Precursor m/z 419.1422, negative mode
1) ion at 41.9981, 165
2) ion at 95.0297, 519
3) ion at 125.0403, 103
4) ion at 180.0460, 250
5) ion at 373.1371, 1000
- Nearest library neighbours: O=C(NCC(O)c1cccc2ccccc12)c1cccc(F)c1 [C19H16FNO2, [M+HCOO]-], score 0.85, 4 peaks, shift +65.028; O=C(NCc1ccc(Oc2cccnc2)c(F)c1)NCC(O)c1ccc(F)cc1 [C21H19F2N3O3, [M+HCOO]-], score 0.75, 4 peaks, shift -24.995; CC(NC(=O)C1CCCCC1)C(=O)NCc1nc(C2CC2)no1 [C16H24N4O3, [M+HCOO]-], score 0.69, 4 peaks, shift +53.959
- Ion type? [M+HCOO]-
- Monoisotopic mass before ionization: 374.1442
- Formulas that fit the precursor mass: C20H20F2N2O3 (-0.5 ppm), C16H19FN8S (+0.7 ppm), C15H26N4O3S2 (-1.7 ppm); 52 CHNOPSFCl formulas within 5 ppm
- What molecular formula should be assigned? C20H20F2N2O3
- Compound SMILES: O=C(NOCc1ccc(F)cc1)C1CCCN(C(=O)c2ccc(F)cc2)C1
- Instrument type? Orbitrap ID-X
- Collision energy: stepped or merged NCE 20/60
